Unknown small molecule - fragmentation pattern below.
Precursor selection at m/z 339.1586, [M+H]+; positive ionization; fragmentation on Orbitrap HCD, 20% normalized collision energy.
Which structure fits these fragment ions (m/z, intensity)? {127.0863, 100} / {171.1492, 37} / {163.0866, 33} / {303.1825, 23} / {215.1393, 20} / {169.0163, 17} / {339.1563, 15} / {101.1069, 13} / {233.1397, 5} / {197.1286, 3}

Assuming [M+H]+, what neutral mass results? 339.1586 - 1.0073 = 338.1513 Da.
formula_candidates=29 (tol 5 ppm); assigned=C16H23ClN4O2; error=+1.1 ppm; rdbe=7
With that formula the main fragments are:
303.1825 C16H23N4O2+, loss of hydrogen chloride (ClH)
233.1397 C12H17N4O+, loss of C4H7ClO
171.1492 C9H19N2O+, loss of C7H5ClN2O
169.0163 C7H6ClN2O+, loss of C9H18N2O
163.0866 C9H11N2O+, loss of C7H13ClN2O
127.0863 C6H11N2O+, loss of C10H13ClN2O
101.1069 C5H13N2+, loss of C11H11ClN2O2
Spectrum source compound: Cc1c(Cl)cncc1NC(=O)N1CCCN(C(=O)C(C)C)CC1, C16H23ClN4O2.
